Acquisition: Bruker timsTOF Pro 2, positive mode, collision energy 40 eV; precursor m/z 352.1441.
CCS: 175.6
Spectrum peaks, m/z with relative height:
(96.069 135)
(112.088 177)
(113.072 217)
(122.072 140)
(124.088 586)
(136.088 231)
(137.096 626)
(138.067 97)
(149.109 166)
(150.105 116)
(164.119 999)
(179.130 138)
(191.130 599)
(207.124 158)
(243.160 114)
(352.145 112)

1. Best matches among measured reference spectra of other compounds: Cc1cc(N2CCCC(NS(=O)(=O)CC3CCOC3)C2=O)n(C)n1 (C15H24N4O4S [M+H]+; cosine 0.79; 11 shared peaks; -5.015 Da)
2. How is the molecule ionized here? [M+H]+
3. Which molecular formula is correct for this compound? C15H21N5O3S
4. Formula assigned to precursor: C15H22N5O3S+
5. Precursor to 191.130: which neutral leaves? C5H7NO3S
6. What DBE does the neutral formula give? 8
7. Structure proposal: C1CC1(C#N)CS(=O)(=O)NC1CCCN(c2cc(C)nn2C)C1=O
